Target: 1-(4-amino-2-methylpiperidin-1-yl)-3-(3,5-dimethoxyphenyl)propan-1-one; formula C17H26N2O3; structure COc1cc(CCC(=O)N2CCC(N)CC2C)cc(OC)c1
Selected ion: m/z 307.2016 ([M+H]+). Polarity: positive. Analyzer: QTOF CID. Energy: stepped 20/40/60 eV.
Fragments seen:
'77.038': 8
'79.054': 7
'91.054': 9
'98.096': 67
'105.070': 9
'115.123': 10
'121.065': 5
'151.076': 48
'165.092': 28
'193.087': 21
'290.176': 5
'307.202': 100
